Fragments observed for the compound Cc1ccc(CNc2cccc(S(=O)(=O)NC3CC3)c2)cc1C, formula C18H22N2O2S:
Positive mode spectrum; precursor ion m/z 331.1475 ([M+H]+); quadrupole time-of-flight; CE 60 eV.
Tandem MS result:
30-100%: 91.0543 / 119.0864
5-30%: 77.0389 / 79.0543 / 103.0539 / 104.0637 / 115.0548 / 117.0701
